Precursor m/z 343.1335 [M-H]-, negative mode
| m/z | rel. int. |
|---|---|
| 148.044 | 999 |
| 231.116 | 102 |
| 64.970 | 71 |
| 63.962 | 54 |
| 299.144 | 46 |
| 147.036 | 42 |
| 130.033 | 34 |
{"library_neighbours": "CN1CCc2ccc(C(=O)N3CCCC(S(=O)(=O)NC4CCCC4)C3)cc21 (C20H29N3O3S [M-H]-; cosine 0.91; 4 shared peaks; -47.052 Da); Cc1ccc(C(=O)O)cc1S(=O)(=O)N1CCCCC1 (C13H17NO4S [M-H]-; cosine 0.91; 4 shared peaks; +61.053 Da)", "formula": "C15H24N2O5S", "fragments": "299.144 C14H23N2O3S-, 231.116 C10H19N2O2S-, 148.044 C5H10NO2S-, 64.970 HO2S-, 63.962 O2S-", "rdbe": "5", "groups": "carboxylic acid; amide; sulfonamide; piperidine", "smiles": "O=C(O)C1(C(=O)N2CCCC(S(=O)(=O)NC3CCCC3)C2)CC1", "name": "1-[3-(cyclopentylsulfamoyl)piperidine-1-carbonyl]cyclopropane-1-carboxylic acid", "instrument": "Bruker timsTOF Pro 2", "collision_energy": "40 eV", "ccs": "175.7"}
